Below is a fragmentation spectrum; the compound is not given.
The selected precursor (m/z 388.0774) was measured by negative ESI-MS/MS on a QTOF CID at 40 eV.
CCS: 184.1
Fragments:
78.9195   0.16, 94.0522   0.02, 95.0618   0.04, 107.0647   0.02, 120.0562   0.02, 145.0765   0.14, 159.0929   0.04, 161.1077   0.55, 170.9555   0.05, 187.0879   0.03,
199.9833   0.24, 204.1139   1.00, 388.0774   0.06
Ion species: [M-H]-. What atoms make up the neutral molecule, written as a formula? C17H20BrN5O. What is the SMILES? Cn1nccc1C12CCC(C1)C2C(=O)NCc1cc(Br)cnc1N.
